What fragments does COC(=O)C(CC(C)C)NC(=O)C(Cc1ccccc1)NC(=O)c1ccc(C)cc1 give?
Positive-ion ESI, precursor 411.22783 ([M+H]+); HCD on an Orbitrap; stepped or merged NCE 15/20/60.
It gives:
HIGH (> 30 %)	119.04880 [C8H7O+] 238.12208 [C16H16NO+] 266.11703 [C17H16NO2+]
MID (5–30 %)	86.09605 [C5H12N+] 146.11714 [C7H16NO2+]
LOW (≤ 5 %)	91.05387 [C7H7+] 109.06444 [C7H9O+]
